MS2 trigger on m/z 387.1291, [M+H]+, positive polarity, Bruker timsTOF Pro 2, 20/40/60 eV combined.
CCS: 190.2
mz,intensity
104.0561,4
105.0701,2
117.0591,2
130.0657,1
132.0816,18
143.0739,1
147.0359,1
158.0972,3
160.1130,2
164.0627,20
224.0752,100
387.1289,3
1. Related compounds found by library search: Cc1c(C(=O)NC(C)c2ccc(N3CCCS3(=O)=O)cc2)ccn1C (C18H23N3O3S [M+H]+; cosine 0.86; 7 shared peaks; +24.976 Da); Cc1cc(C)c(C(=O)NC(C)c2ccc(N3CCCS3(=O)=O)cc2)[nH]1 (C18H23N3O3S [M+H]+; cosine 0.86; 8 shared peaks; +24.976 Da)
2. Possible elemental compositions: C13H27ClN4O3S2 (+1.3 ppm), C19H19FN4O2S (+1.4 ppm), C14H19F5N4OS (+4.8 ppm), C13H19ClF4N6O (-6.9 ppm), C21H22O5S (+7.8 ppm); 143 CHNOPSFCl formulas within 10 ppm
3. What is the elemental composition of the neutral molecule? C19H19FN4O2S
4. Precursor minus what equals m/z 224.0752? C8H6FN3
5. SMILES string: Fc1cccc2c(NC(C)c3ccc(N4CCCS4(=O)=O)cc3)ncnc12
